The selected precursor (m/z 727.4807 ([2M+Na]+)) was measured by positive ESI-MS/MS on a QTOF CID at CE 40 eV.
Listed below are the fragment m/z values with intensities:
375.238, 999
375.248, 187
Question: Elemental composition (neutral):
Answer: C18H32N4O3
Question: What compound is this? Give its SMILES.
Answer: CC1CN(CC2CCN(C(=O)CN3CCNCC3=O)CC2)CC(C)O1
